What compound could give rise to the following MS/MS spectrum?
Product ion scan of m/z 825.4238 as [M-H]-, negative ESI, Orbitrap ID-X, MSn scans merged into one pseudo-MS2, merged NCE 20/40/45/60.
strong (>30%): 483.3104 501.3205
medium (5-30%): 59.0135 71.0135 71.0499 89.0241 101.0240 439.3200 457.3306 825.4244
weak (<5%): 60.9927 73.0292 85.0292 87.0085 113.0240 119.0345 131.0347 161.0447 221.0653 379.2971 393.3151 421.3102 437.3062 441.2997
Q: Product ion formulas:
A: 501.3205 C30H45O6-; 483.3104 C30H43O5-; 439.3200 C29H43O3-
Q: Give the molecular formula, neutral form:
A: C42H66O16
Q: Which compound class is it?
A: Lipids and lipid-like molecules > Prenol lipids > Terpene glycosides
Q: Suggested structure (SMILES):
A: CC1CCC2(C(=O)OC3OC(COC4OC(CO)C(O)C(O)C4O)C(O)C(O)C3O)CCC3(C)C(=CCC4C5(C)CCC(O)C(C)(C(=O)O)C5CCC43C)C2C1(C)O
